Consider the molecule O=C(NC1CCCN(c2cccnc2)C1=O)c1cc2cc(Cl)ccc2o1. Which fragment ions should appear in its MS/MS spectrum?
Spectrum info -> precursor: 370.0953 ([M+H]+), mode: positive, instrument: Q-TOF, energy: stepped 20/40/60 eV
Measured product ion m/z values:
strong (>30%): 147.093 370.096
medium (5-30%): 123.000 178.990
weak (<5%): 96.045 105.045 107.061 121.040 191.106 296.059 324.055 352.086
Ion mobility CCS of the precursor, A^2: 195.5
